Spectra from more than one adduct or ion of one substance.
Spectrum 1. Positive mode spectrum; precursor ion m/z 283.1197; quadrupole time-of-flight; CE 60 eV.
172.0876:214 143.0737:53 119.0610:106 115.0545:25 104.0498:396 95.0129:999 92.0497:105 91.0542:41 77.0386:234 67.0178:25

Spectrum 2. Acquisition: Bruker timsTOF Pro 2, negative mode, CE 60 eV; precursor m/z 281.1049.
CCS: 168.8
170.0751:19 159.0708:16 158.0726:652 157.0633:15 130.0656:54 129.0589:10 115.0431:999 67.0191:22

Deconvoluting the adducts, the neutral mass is 282.1124 from 283.1197 as [M+H]+; 282.1122 from 281.1049 as [M-H]-.
1. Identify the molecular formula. C15H14N4O2
2. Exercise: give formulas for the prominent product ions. from the [M-H]- precursor, 158.0726 C9H8N3-
3. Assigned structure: O=C(NCCc1nc(-c2ccccc2)n[nH]1)c1ccco1
